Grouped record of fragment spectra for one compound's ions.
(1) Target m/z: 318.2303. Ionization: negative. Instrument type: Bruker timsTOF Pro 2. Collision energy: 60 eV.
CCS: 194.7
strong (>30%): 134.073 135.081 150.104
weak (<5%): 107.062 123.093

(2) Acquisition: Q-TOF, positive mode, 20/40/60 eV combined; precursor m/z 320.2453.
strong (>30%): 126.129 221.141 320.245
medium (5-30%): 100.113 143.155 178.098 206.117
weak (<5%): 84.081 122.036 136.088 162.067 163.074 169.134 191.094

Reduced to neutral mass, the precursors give 319.2376 from 318.2303 as [M-H]-; 319.2380 from 320.2453 as [M+H]+.
formula	C17H29N5O
fragments	from the [M-H]- precursor, 150.104 C8H12N3-, 134.073 C7H8N3-
smiles	c1nc(C(C)(C)C)ncc1NC(=O)NCCN1CCC(C)CC1
